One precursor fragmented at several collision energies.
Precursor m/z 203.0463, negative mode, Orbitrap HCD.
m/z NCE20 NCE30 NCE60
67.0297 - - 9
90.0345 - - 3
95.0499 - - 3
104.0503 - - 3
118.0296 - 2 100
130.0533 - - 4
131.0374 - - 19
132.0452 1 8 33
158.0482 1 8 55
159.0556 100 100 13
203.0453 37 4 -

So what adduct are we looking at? [M-H]-. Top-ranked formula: C10H8N2O3. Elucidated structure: c1cn(-c2ccc(O)c(C(=O)O)c2)cn1.
